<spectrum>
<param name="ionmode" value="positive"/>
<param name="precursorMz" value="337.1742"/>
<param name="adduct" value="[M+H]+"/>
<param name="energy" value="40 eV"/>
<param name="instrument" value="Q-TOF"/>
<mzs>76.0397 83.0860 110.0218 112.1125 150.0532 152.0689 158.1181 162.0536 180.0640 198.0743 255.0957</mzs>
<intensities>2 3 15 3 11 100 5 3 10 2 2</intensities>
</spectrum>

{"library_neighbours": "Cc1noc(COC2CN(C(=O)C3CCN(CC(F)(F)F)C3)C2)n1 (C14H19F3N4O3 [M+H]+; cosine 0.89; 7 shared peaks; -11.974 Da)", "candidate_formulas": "C15H23F3N2O3 (+2.5 ppm), C17H30ClFOS (-6.2 ppm), C10H24N8O3S (-6.8 ppm); 43 CHNOPSFCl formulas within 10 ppm", "formula": "C15H23F3N2O3", "smiles": "C1CC(C(=O)N(CC(=O)O)C2CCCCC2)CN1CC(F)(F)F", "name": "2-{N-cyclohexyl-1-[1-(2,2,2-trifluoroethyl)pyrrolidin-3-yl]formamido}acetic acid"}
